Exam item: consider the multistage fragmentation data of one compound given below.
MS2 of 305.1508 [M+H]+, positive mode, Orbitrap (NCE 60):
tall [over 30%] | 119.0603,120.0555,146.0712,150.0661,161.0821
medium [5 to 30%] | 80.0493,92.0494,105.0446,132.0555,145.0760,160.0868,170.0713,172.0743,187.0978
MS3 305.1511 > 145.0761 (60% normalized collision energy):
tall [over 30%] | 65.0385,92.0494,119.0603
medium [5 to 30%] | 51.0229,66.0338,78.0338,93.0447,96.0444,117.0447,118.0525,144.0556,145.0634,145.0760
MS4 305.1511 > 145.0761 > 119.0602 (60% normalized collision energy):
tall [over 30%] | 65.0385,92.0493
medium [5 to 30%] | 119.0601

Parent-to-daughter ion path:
C17H17N6+ -(C8H8N4)-> C9H9N2+ -(C2H2)-> C7H7N2+
Formula	C17H16N6
Smiles	Cc1cc2c(N3CC(n4cnc5ccccc54)C3)nccn2n1
